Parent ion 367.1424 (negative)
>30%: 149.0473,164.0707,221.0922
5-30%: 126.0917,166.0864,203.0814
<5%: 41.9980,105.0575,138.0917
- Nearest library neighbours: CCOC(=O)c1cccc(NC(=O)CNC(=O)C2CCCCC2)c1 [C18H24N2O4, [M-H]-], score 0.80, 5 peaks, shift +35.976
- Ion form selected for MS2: [M+Cl]-
- Formula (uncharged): C18H24N2O4
- Which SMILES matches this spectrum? c1(C(=O)OC)ccc(NC(=O)CNC(=O)C2CCCCC2)c(C)c1
- MS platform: Orbitrap ID-X
- Collision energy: 60% (normalized)
